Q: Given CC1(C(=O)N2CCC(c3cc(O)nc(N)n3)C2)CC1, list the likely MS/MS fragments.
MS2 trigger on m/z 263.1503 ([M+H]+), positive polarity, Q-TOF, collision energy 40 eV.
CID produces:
Major [above 30% of base peak]: [83.0496]
Moderate [5-30%]: [94.0653, 120.0452, 122.0604, 150.0677, 152.0825, 164.0813, 179.0932, 207.0889, 235.1561]
Minor [below 5%]: [108.0455, 125.0590, 147.0555, 151.0739, 182.0929, 218.1298]
Ion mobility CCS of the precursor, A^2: 156.2
